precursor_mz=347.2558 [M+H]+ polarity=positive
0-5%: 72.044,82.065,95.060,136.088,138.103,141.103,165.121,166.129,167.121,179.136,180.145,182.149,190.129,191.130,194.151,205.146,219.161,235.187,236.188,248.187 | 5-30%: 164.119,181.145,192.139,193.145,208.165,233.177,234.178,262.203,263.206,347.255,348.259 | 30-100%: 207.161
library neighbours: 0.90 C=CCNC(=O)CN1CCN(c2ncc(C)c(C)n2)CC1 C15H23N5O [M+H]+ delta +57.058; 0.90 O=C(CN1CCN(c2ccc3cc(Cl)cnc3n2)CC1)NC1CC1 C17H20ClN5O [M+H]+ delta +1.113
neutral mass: 346.2481
formula: C18H30N6O
precursor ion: C18H31N6O+
groups: amide, tertiary amine, piperazine, pyrimidine
smiles: C1CN(CC(=O)NCC=C)CCN1c1cc(C(C)C)nc(N(C)C)n1
instrument: Bruker timsTOF Pro 2
collision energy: 40 eV
ccs: 196.4
